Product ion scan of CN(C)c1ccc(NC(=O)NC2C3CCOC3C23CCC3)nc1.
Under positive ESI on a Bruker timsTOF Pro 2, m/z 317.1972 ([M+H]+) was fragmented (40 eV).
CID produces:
77.0397:23 79.0554:52 81.0711:28 91.0553:62 93.0707:28 94.0657:22 109.0701:47 121.0772:167 123.0801:52 136.0879:110 137.0963:55 138.1034:568 164.0827:999
Ion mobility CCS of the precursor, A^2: 177.9
